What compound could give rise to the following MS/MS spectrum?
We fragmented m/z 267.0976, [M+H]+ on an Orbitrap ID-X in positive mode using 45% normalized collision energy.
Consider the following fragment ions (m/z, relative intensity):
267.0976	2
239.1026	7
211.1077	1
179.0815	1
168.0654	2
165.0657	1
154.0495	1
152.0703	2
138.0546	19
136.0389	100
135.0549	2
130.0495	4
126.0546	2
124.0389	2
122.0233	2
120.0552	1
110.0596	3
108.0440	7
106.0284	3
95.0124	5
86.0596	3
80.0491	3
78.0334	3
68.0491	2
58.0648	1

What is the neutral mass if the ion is [M+H]+? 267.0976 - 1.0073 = 266.0903 Da.
11 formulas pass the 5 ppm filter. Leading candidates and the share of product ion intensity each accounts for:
C12H14N2O5 +0.2 ppm, 99%
C10H16F2N2O2S +1.0 ppm, 32%
C9H15FN2O6 -4.1 ppm, 14%
C13H10N6O -4.8 ppm, 20%
Best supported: C12H14N2O5, mass error +0.2 ppm, RDBE 7.
Taking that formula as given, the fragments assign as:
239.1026 C11H15N2O4+, loss of carbon monoxide (CO)
138.0546 C7H8NO2+, loss of C5H7NO3
136.0389 C7H6NO2+, loss of C5H9NO3
130.0495 C5H8NO3+, loss of C7H7NO2
108.0440 C6H6NO+, loss of C6H9NO4
106.0284 C6H4NO+, loss of C6H11NO4
95.0124 C5H3O2+, loss of C7H12N2O3
Taken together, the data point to COc1ccc(C(=O)N2CCOC(C(=O)O)C2)cn1 (C12H14N2O5).
WARNING: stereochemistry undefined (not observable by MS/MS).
